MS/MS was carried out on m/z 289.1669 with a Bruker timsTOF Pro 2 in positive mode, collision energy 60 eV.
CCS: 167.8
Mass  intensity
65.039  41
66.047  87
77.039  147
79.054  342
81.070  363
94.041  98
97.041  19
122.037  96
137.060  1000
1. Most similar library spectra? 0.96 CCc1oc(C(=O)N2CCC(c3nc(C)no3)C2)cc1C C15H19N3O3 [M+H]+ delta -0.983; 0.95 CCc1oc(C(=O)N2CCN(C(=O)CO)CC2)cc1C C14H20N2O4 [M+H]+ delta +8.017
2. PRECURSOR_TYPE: [M+H]+
3. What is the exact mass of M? 288.1586
4. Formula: C15H20N4O2
5. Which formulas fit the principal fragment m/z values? 137.060 C8H9O2+, 94.041 C4H4N3+, 81.070 C6H9+, 79.054 C6H7+, 77.039 C6H5+
6. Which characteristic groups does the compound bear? amide, piperidine, furan
7. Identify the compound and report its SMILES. CCc1oc(C(=O)N2CCC(n3ccnn3)CC2)cc1C
8. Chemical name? 1-(5-ethyl-4-methylfuran-2-carbonyl)-4-(1H-1,2,3-triazol-1-yl)piperidine
